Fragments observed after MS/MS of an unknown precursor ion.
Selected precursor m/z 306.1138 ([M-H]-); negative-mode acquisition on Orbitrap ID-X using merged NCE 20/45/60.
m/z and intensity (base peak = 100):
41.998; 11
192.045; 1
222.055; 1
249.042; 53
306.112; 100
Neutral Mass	307.1208
Fragments	249.042 C15H7NO3-, 41.998 CNO-
Diagnostic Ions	41.998 = cyanate
Formula	C19H17NO3
Rdbe	12
Class	Phenanthraquinones
Smiles	CC(C)(C)C(=O)Nc1ccc2c(c1)C(=O)C(=O)c1ccccc1-2
